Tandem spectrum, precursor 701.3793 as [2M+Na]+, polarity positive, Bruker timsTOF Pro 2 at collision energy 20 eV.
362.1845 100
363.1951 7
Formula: C20H25N3O2
Fragments: 362.1845 C20H25N3NaO2+
Rdbe: 10
